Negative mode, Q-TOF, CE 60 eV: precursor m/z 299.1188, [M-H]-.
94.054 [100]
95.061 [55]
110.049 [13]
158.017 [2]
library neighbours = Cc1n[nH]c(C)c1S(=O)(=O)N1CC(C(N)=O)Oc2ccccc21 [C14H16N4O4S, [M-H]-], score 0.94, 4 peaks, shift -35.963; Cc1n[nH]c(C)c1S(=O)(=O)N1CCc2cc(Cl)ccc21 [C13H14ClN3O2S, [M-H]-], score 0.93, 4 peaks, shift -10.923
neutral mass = 300.1256
formula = C12H20N4O3S
fragments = 110.049 C5H6N2O-, 95.061 C5H7N2-, 94.054 C5H6N2-
smiles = CCC1C(=O)NCCCN1S(=O)(=O)c1c(C)n[nH]c1C
name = (3R)-4-[(3,5-dimethyl-1H-pyrazol-4-yl)sulfonyl]-3-ethyl-1,4-diazepan-2-one
